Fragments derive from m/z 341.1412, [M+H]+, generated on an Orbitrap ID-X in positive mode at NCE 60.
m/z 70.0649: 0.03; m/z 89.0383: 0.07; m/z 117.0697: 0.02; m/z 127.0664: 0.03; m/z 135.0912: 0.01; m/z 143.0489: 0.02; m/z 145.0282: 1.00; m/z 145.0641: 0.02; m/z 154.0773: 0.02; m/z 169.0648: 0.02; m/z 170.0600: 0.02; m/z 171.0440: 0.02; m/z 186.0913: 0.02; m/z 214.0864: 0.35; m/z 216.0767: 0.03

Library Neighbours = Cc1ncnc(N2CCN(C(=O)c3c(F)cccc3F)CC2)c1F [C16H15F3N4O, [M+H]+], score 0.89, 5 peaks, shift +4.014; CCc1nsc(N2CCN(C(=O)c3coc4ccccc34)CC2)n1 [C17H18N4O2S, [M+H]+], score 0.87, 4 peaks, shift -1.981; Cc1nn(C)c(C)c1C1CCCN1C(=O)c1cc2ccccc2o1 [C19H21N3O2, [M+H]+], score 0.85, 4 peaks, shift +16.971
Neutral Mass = 340.1336
Candidate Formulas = C11H22F5N2O2P (+0.1 ppm), C15H26F2O2S2 (-0.9 ppm), C11H17FN10S (-0.9 ppm), C18H17FN4O2 (+1.1 ppm); 30 CHNOPSFCl formulas within 5 ppm
Formula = C18H17FN4O2
Smiles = C1CN(c2ncnc(C)c2F)CCN1C(=O)c1cc2ccccc2o1
